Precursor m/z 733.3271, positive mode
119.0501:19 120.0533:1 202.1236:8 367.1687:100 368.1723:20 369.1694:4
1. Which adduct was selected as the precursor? [2M+H]+
2. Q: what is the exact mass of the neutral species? 366.1613
3. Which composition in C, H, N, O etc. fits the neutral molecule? C18H26N2O4S
4. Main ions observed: 367.1687 C18H27N2O4S+; 202.1236 C13H16NO+; 119.0501 C8H7O+
5. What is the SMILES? Cc1ccc(C(=O)N2CCC(NS(=O)(=O)CC3CCCO3)CC2)cc1
6. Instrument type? Bruker timsTOF Pro 2
7. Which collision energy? 40 eV
8. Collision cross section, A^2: 266.7
